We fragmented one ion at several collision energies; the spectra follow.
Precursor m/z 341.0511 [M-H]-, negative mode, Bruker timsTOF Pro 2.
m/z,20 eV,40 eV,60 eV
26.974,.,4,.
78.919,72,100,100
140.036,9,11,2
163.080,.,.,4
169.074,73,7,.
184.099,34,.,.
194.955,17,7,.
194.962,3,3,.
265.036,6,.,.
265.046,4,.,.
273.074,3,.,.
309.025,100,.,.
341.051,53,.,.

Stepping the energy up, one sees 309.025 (C13H14BrN2O2-) lose its lead to 78.919 (Br-).
Question: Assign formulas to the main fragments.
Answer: 309.025 C13H14BrN2O2-; 194.955 C7H4BrN2-; 184.099 C9H14NO3-; 169.074 C8H11NO3-; 78.919 Br-
Question: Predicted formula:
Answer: C14H19BrN2O3
Question: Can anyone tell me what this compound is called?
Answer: methyl 2-[(3-bromopyridin-4-yl)formamido]-3-ethylpentanoate
Question: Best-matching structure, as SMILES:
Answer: CCC(CC)C(NC(=O)c1ccncc1Br)C(=O)OC
